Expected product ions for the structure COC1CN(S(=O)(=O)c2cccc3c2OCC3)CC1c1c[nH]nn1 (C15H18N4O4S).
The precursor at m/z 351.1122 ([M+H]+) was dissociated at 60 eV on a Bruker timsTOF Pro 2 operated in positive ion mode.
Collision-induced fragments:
(65.039,0.093)
(77.038,0.023)
(79.042,0.027)
(80.051,0.317)
(91.055,1.000)
(107.050,0.083)
(107.061,0.145)
(110.061,0.024)
(118.042,0.080)
(119.049,0.189)
(135.043,0.053)
(164.030,0.021)
